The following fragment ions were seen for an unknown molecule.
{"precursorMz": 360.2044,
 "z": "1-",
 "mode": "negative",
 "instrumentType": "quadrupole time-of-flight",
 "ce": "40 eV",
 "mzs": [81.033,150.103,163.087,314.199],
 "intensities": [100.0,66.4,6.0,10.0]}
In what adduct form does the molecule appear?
[M+HCOO]-
Give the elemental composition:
C17H25N5O
Write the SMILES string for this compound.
CC(C1CC1)n1cc(NC(=O)NCC2CCC(C#N)CC2)cn1
Which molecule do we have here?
1-[(4-cyanocyclohexyl)methyl]-3-[1-(1-cyclopropylethyl)-1H-pyrazol-4-yl]urea
